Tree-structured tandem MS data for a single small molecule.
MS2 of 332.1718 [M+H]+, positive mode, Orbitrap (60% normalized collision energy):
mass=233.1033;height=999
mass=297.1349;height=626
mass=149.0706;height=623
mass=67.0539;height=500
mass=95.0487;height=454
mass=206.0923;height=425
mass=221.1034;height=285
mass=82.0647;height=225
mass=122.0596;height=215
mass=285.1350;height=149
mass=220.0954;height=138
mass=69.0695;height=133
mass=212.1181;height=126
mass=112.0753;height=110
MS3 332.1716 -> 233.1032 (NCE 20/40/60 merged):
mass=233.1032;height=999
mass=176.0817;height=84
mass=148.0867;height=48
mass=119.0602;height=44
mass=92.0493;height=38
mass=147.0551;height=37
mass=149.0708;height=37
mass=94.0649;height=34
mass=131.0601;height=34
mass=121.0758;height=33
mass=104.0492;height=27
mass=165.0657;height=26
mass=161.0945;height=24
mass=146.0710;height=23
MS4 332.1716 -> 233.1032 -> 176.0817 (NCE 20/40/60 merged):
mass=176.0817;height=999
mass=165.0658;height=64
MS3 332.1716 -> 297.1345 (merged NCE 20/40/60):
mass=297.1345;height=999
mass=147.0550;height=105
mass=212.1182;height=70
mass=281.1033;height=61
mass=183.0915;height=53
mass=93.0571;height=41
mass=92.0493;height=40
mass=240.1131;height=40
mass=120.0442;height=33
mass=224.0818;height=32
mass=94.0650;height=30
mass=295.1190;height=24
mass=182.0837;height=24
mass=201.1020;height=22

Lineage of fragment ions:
C16H22N5O3+ -(C5H9NO)-> C11H13N4O2+ -(C2H3NO)-> C9H10N3O+
C16H22N5O3+ -(H5NO)-> C16H17N4O2+
What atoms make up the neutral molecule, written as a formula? C16H21N5O3
Structure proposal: O=c1n(C)c(=O)c2c(N3CCC(C(N)=O)CC3)c(C)cnc2n1C
